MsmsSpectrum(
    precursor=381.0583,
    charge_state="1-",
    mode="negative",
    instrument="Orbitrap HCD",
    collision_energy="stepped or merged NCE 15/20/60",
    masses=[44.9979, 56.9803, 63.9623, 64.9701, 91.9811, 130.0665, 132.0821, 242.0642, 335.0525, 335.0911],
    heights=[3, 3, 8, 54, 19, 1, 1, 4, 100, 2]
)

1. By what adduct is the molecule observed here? [M+HCOO]-
2. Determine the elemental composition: C15H16N2O3S2
3. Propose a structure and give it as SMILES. CNS(=O)(=O)c1csc(C(=O)N2CCc3cccc(C)c32)c1
